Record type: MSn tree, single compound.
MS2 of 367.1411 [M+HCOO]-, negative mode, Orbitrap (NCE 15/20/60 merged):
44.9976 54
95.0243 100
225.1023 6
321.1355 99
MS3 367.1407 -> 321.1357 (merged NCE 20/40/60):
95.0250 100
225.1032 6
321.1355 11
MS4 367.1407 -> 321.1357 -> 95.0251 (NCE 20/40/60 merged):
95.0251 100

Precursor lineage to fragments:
C19H19N4O4- -(CH2O2)-> C18H17N4O2- -(C14H14N2O)-> C4H3N2O-
Formula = C18H18N4O2
Smiles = O=C(Cc1c[nH]c2ccccc12)N1CCC(Oc2cnccn2)C1
